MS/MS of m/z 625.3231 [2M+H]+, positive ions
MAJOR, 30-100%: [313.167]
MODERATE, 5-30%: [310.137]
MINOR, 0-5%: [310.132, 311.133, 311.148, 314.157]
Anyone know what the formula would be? C17H20N4O2
Fragment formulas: 313.167 C17H21N4O2+
Rings/DBs: 10
MS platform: Bruker timsTOF Pro 2
Collision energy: 20 eV
CCS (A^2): 238.5
